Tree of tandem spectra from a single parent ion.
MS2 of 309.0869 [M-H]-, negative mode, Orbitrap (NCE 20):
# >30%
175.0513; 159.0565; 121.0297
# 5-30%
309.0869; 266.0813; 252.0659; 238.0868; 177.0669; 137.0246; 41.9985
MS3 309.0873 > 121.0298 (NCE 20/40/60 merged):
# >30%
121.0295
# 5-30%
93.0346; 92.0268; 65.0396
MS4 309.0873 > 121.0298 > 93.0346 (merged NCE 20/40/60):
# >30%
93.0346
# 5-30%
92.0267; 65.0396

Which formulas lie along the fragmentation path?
C17H13N2O4- -(C10H8N2O2)-> C7H5O2- -(CO)-> C6H5O-
- Molecular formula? C17H14N2O4
- Structural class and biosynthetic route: Alkaloids > Anthranilic acid alkaloids
- Enter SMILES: N1(C)C(=O)c2ccccc2NC(=O)C12OC2c1cccc(O)c1
- Proper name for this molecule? (-)-Cyclopenol
- Genus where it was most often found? Penicillium
